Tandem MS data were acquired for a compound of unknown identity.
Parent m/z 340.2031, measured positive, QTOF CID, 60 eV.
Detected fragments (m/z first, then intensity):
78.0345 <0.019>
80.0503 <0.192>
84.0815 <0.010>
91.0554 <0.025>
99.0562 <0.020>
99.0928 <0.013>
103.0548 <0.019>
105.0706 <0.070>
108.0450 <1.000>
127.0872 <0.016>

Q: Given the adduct [M+H]+, what is the neutral mass? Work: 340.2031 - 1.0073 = 339.1958 Da.
Elemental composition C20H25N3O2 (+3.4 ppm, RDBE 10), picked from 28 formulas within 10 ppm.
Interpreting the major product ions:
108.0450 C6H6NO+, loss of C14H20N2O
105.0706 C8H9+, loss of C12H17N3O2
80.0503 C5H6N+, loss of C15H20N2O2
Annotation: Cn1cccc1C(=O)N1CCCN(C(=O)CCc2ccccc2)CC1, C20H25N3O2
